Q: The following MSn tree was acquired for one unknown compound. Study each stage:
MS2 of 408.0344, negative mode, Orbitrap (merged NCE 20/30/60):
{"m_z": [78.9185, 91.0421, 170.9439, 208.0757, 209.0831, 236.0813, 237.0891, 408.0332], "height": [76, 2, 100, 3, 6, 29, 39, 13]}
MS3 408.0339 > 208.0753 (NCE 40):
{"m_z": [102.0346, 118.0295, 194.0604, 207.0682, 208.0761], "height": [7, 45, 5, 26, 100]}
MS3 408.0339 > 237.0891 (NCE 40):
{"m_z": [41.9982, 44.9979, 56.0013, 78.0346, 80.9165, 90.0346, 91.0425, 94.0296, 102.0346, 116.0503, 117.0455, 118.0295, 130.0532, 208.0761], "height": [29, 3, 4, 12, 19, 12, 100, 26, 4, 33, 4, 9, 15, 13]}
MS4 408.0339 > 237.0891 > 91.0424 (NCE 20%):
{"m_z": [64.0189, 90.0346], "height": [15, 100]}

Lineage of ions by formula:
C20H15BrN3O2- -(C6H5BrN2O)-> C14H10NO-
C20H15BrN3O2- -(C6H4BrO)-> C14H11N3O- -(C8H6N2O)-> C6H5N-
What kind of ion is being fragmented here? [M-H]-
Neutral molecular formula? C20H16BrN3O2
Structure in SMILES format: O=C(NN=Cc1ccncc1)c1ccc(COc2ccccc2Br)cc1
